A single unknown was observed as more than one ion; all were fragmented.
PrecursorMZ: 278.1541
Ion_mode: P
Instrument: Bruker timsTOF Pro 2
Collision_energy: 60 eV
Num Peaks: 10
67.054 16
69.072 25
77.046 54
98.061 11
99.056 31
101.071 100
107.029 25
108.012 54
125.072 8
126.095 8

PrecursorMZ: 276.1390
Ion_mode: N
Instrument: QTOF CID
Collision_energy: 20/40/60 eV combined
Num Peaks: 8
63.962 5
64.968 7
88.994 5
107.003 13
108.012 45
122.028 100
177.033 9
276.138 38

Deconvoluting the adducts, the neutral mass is 277.1468 from 278.1541 as [M+H]+; 277.1463 from 276.1390 as [M-H]-.
Question: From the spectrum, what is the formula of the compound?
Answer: C11H23N3O3S
Question: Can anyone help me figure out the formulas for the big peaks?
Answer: from the [M+H]+ precursor, 108.012 C2H6NO2S+, 107.029 C2H7N2OS+, 101.071 C4H9N2O+, 99.056 C4H7N2O+, 69.072 C5H9+
Question: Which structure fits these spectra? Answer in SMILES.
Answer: CCNS(=O)(=O)CCNC(=O)N(C)CC1CCC1
